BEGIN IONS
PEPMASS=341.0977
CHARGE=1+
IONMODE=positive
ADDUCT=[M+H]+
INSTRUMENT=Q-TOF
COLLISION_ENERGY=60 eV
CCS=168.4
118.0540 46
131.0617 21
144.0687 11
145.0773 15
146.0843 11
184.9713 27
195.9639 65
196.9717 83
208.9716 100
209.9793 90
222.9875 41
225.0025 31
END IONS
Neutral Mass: 340.0899
Precursor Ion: C14H22BrN4O+
Fragments: 209.9793 C8H7BrN2+; 208.9716 C8H6BrN2+; 196.9717 C7H6BrN2+
Formula: C14H21BrN4O
Rdbe: 6
Groups: urea; piperidine; pyrimidine; aryl bromide
Smiles: CCN(CC)C(=O)N1CCCC(c2ncc(Br)cn2)C1
